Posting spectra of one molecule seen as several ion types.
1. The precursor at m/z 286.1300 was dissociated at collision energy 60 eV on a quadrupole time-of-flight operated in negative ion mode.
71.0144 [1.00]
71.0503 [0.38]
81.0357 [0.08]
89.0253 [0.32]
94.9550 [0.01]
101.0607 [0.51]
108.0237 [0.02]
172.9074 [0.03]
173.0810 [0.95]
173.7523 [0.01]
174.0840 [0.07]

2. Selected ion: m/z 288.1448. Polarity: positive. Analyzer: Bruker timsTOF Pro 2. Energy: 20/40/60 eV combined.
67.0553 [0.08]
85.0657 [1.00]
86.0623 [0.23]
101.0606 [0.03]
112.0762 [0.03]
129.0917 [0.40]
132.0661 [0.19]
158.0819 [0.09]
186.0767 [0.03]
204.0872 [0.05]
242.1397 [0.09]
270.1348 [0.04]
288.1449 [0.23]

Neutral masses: 287.1373 from 286.1300 as [M-H]-; 287.1375 from 288.1448 as [M+H]+.
Formula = C13H21NO6
Fragments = from the [M+H]+ precursor, 242.1397 C12H20NO4+; 132.0661 C5H10NO3+; 129.0917 C7H13O2+; 86.0623 C4H8NO+; 85.0657 C5H9O+
Smiles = CC(OCC1CCCO1)C(=O)N1CCOCC1C(=O)O
